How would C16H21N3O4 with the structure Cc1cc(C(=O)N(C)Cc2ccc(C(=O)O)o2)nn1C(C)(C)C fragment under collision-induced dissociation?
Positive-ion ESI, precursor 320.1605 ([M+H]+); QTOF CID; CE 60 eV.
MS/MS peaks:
69.033   15 <C4H5O+> | 79.018   100 <C5H3O+> | 81.033   10 <C5H5O+> | 97.029   47 <C5H5O2+> | 109.040   66 <C5H5N2O+> | 125.024   57 <C6H5O3+>
CCS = 172.8
